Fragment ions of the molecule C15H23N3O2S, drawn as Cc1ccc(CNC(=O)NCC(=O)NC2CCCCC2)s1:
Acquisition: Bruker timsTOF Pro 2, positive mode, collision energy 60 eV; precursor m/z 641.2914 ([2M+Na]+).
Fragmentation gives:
156.0450   250; 179.1169   96; 239.1184   115; 332.1405   999 C15H23N3NaO2S+
